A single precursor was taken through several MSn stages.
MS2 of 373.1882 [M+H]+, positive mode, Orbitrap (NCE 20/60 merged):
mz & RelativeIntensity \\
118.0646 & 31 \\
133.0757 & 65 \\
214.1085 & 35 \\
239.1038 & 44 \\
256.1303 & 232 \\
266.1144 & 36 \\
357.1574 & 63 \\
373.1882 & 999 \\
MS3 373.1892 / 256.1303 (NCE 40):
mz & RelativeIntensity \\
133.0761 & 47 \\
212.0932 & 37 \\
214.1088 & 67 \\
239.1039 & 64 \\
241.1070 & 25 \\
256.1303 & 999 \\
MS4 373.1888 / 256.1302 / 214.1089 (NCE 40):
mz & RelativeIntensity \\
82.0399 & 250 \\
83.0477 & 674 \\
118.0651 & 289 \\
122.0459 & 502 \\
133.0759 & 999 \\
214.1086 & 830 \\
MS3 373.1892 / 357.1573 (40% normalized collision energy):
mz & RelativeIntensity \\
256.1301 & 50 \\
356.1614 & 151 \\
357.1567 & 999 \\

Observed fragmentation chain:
C20H21N8+, minus CH4 gives C19H17N8+
1. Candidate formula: C20H20N8
2. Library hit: GNF-Pf-285
3. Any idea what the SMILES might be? Cc1ccc(Nc2nc3c(N)nnc(N)c3nc2Nc2ccc(C)cc2)cc1
